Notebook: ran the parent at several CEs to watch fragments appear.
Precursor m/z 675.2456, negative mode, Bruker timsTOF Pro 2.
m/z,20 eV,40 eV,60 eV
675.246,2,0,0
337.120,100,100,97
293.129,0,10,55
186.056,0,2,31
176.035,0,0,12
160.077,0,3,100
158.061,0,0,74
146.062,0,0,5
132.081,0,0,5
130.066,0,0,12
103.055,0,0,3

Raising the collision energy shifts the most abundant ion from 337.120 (C19H17N2O4-) to 160.077 (C10H10NO-).
{"adduct": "[2M-H]-", "formula": "C19H18N2O4", "smiles": "CN1C(=O)CC(C(=O)NCc2cccc(C(=O)O)c2)c2ccccc21", "name": "3-{[(1-methyl-2-oxo-1,2,3,4-tetrahydroquinolin-4-yl)formamido]methyl}benzoic acid"}
